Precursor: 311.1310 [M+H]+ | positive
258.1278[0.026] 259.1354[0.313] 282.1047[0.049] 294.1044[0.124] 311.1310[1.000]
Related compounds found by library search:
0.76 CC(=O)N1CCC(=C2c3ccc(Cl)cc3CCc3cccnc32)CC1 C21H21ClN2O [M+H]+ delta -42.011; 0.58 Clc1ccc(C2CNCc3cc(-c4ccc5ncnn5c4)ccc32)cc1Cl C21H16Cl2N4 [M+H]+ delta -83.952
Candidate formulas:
C19H19ClN2 (+0.2 ppm), C14H16F2N4O2 (-1.3 ppm), C9H17ClF2N8 (+1.4 ppm); 20 CHNOPSFCl formulas within 5 ppm
So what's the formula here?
C19H19ClN2
Can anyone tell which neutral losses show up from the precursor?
H3N (ammonia) to 294.1044
Class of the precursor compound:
Organoheterocyclic compounds > Benzocycloheptapyridines
Structure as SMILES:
Clc1ccc2c(c1)CCc1cccnc1C2=C1CCNCC1
Name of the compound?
Desloratadine
Which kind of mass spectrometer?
Orbitrap ID-X
CE:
NCE 15%
